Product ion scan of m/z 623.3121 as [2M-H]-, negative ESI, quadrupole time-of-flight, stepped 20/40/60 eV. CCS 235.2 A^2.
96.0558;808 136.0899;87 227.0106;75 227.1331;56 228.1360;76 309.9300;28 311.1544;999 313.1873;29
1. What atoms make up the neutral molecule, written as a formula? C17H20N4O2
2. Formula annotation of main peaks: 136.0899 C7H10N3-, 96.0558 C4H6N3-
3. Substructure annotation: carboxylic acid, tertiary amine, benzene ring
4. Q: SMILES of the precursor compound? Cc1nnc(CN2Cc3ccccc3C(C(=O)O)C2)n1C1CC1
